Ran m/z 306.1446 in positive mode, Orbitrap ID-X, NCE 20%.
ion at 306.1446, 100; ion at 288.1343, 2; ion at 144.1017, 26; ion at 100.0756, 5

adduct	[M+H]+
neutral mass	305.1376
candidate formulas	C15H19N3O4 (-0.8 ppm), C7H21ClFN7O3 (-1.7 ppm), C11H23F3NO3P (+1.8 ppm), C8H16F5N7 (-4.6 ppm); 14 CHNOPSFCl formulas within 5 ppm
formula	C15H19N3O4
diagnostic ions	100.0756 = methylene-morpholinium
smiles	OC(COc1ccc(-c2nnco2)cc1)CN1CCOCC1
